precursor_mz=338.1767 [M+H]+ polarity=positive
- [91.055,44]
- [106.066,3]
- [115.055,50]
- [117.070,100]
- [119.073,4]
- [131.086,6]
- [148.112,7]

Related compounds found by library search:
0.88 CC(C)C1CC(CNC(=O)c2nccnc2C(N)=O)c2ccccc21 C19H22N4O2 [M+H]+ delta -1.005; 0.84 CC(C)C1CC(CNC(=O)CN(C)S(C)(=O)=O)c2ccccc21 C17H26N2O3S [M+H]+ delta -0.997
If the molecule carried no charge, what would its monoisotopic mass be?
337.1678
Formulas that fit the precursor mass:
C8H22F3N7O4 (+2.6 ppm), C12H25FN5O3P (+4.5 ppm), C21H23NO3 (+4.8 ppm), C16H21F2N5O (-5.9 ppm), C11H21F2N7O3 (+6.0 ppm); 34 CHNOPSFCl formulas within 10 ppm
Formula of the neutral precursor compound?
C21H23NO3
Structurally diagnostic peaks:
91.055 = benzyl/tropylium
Output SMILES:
CCC(CNC(=O)C1Cc2ccccc2C1)(C(=O)O)c1ccccc1
Instrument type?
Bruker timsTOF Pro 2
Collision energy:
60 eV
Collision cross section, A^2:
176.0
